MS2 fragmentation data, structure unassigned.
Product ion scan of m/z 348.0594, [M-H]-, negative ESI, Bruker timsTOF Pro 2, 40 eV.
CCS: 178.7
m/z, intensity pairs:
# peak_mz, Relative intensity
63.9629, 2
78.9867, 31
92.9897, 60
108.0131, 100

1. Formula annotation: C13H17ClFN3O3S
2. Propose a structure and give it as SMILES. CNS(=O)(=O)CC(=O)NC1CCN(c2ccc(F)c(Cl)c2)C1
3. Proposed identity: N-[1-(3-chloro-4-fluorophenyl)pyrrolidin-3-yl]-2-(methylsulfamoyl)acetamide
